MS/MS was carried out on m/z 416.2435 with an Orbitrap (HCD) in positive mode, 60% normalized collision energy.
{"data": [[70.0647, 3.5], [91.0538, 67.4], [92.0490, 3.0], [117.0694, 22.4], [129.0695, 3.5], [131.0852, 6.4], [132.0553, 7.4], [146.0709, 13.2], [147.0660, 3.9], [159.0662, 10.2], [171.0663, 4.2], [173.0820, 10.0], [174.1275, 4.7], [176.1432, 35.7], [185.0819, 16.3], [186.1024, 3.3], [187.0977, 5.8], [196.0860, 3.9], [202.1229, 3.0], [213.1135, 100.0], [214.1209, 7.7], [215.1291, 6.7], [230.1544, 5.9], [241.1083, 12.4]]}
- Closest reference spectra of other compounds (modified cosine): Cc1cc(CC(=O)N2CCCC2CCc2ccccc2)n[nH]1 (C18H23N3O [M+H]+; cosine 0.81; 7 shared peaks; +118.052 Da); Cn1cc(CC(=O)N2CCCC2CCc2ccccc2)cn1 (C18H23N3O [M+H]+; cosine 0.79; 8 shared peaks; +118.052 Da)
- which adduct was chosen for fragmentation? [M+H]+
- Mass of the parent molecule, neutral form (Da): 415.2372
- Elemental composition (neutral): C25H29N5O
- What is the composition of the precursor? C25H30N5O+
- Determine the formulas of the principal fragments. 213.1135 C12H13N4+; 185.0819 C10H9N4+; 176.1432 C12H18N+; 117.0694 C9H9+; 91.0538 C7H7+
- Tentative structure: O=C(C1CCCN(c2cnc3nccnc3c2)C1)N1CCC(Cc2ccccc2)CC1
- Best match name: 3-(4-BENZYLPIPERIDINE-1-CARBONYL)-1-{PYRIDO[2,3-B]PYRAZIN-7-YL}PIPERIDINE
